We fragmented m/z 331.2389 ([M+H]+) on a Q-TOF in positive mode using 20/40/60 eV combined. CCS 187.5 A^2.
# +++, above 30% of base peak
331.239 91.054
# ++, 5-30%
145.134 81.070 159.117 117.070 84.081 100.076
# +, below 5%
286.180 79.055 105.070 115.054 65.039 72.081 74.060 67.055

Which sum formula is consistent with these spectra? C20H30N2O2. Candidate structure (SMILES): CN(C)CC1CN(C(=O)C2CCC(c3ccccc3)CC2)CCO1.
